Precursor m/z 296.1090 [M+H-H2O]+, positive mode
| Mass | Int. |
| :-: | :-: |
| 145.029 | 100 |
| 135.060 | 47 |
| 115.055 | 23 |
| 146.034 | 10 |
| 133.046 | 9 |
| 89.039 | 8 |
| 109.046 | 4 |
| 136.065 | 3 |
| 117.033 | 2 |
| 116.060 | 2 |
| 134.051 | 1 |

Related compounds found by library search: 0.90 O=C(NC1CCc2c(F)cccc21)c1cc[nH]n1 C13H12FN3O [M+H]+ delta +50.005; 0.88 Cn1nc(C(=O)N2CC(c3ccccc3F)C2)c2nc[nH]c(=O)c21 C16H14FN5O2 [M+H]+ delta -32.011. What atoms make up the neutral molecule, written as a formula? C18H16FNO3. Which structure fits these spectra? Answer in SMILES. c1(C(CO)CNC(=O)c2coc3ccccc23)ccc(F)cc1. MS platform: Bruker timsTOF Pro 2. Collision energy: 40 eV. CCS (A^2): 164.3.
